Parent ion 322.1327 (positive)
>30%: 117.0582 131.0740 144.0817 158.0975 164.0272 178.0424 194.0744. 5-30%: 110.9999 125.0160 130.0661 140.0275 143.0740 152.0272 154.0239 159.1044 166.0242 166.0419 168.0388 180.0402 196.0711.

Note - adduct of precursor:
[M+H]+
Give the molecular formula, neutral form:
C16H20ClN3O2
Annotate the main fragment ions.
194.0744 C11H13ClN+, 164.0272 C9H7ClN+, 144.0817 C10H10N+, 131.0740 C9H9N+, 117.0582 C8H7N+
Q: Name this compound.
4-[2-(4-chloro-3,3-dimethyl-2,3-dihydro-1H-indol-1-yl)acetyl]piperazin-2-one
What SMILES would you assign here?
CC1(C)CN(CC(=O)N2CCNC(=O)C2)c2cccc(Cl)c21
MS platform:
Bruker timsTOF Pro 2
Which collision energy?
60 eV
CCS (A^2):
177.8
